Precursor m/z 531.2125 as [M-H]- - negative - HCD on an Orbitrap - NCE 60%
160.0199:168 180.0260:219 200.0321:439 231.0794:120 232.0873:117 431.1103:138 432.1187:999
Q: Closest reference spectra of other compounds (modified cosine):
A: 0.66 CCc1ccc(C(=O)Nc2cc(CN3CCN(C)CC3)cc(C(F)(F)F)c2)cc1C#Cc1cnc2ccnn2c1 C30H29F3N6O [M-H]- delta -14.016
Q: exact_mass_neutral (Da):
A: 532.2198
Q: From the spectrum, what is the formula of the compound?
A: C29H27F3N6O
Q: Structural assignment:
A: Cc1ccc(C(=O)Nc2ccc(CN3CCN(C)CC3)c(C(F)(F)F)c2)cc1C#Cc1cnc2ccnn2c1
